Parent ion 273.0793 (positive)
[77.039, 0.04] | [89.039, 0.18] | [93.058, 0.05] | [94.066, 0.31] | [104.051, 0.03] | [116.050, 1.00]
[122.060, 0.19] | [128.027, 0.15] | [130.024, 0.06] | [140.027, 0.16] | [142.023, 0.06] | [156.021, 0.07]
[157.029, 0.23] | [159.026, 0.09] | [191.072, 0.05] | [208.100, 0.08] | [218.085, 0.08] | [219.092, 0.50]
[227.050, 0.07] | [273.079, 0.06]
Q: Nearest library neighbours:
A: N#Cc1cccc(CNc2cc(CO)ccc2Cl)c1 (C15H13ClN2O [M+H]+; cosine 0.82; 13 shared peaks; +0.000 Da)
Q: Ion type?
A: [M+H]+
Q: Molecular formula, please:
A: C15H13ClN2O
Q: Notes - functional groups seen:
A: alcohol; aniline nitrogen; nitrile; benzene ring; aryl chloride
Q: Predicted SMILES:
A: N#Cc1ccccc1CNc1cc(CO)ccc1Cl
Q: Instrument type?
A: Bruker timsTOF Pro 2
Q: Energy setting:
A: 40 eV
Q: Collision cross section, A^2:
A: 159.8
